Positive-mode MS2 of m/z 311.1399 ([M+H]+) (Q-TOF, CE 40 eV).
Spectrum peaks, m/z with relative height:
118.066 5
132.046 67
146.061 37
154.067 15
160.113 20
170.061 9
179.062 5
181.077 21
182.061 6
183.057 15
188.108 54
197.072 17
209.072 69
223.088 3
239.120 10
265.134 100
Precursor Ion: C18H19N2O3+
Fragments: 265.134 C17H17N2O+, 209.072 C13H9N2O+, 132.046 C8H6NO+
Formula: C18H18N2O3
Rdbe: 11
Smiles: O=C(O)c1cc(C(=O)N2CCCCCc3ccccc32)ccn1
